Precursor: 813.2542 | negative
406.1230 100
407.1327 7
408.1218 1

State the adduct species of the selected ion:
[2M-H]-
Neutral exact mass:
407.1304
Chemical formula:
C22H21N3O3S
Index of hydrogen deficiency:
14
Instrument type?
Bruker timsTOF Pro 2
CE:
stepped 20/40/60 eV
Collision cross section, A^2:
265.3
